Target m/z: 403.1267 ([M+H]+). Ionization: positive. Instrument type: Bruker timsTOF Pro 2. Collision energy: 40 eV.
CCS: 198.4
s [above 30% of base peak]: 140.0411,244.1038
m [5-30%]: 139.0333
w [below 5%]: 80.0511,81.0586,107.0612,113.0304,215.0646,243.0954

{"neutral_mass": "402.1184", "precursor_ion": "C19H23N4O2S2+", "fragments": "244.1038 C14H16N2S+; 140.0411 C6H8N2S+; 139.0333 C6H7N2S+; 113.0304 C5H7NS+", "formula": "C19H22N4O2S2", "rdbe": "11", "groups": "aniline nitrogen, sulfonamide, benzene ring, pyrazole, thiazole", "smiles": "CCn1cc(S(=O)(=O)N(C)c2nc3c(s2)CC(c2ccccc2)CC3)cn1"}
